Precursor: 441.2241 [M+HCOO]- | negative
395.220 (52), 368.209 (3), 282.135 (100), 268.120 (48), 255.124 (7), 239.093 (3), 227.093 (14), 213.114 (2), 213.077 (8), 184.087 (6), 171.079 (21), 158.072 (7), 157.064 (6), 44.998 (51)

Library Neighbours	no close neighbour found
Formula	C21H28N6O2
Fragments	395.220 C21H27N6O2-, 282.135 C15H16N5O-, 268.120 C14H14N5O-, 255.124 C14H15N4O-, 227.093 C12H11N4O-, 213.077 C11H9N4O-, 171.079 C10H9N3-, 158.072 C9H8N3-
Groups	amide; tertiary amine; benzene ring; piperidine; piperazine; pyrimidine
Smiles	N(C)c1ncnc2cc(C(=O)N3CCN(CC(=O)N4CCCCC4)CC3)ccc12
Instrument	Orbitrap ID-X
Collision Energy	60% (normalized)
